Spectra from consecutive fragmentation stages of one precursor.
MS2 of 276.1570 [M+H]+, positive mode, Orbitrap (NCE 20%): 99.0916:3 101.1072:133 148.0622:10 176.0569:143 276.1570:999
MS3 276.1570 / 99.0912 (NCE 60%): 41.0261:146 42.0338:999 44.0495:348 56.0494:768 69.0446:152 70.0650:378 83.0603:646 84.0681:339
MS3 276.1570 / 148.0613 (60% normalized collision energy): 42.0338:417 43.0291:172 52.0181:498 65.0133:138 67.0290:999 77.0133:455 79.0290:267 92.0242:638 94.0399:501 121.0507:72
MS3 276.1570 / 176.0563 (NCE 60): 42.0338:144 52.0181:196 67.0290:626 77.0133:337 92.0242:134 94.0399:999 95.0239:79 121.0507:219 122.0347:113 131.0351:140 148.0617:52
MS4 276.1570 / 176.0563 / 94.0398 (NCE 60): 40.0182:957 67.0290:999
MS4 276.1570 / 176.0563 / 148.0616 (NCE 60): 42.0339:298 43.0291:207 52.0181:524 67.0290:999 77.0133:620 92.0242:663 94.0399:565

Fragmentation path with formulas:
C12H18N7O+, minus C7H7N5O gives C5H11N2+
C12H18N7O+, minus C6H12N2O gives C6H6N5+
C12H18N7O+, minus C5H12N2 gives C7H6N5O+, minus CO gives C6H6N5+
Formula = C12H17N7O
Smiles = C1(C)CNCCN1C(=O)Cn1cnc2c(N)ncnc21
